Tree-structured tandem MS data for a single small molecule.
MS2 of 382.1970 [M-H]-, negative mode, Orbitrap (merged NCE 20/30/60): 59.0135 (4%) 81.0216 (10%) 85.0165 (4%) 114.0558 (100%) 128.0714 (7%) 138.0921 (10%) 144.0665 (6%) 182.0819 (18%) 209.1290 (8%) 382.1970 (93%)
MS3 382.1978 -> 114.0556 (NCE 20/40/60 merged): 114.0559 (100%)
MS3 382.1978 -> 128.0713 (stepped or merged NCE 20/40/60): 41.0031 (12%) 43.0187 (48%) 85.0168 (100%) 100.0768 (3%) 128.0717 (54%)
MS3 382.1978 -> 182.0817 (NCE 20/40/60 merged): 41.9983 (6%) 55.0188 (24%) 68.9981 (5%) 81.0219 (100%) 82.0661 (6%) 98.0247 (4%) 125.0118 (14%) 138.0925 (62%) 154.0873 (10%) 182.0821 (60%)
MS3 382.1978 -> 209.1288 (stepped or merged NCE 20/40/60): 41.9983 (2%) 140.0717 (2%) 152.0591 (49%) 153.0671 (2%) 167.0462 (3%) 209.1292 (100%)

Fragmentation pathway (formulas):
C18H28N3O6- -(C13H20N2O4)-> C5H8NO2-
C18H28N3O6- -(C12H18N2O4)-> C6H10NO2-
C18H28N3O6- -(C9H16N2O3)-> C9H12NO3-
C18H28N3O6- -(C7H11NO4)-> C11H17N2O2-
{"formula": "C18H29N3O6", "smiles": "CCCNC(=O)C1OC1C(=O)NC(C(=O)N1CCCC1C(=O)O)C(C)CC"}
